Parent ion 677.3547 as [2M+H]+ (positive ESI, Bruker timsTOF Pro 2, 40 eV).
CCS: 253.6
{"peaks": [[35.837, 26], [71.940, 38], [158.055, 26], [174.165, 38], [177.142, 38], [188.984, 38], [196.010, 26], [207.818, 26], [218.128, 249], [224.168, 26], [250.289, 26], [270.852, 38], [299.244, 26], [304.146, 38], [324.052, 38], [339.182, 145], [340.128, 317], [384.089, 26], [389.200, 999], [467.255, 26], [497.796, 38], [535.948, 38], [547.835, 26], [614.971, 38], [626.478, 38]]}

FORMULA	C19H22N4O2
FRAGMENTS	339.182 C19H23N4O2+
RDBE	11
SMILES	c1[nH]c2cccc(C)c2c1CC(=O)N1CCC(c2nc(C)no2)CC1
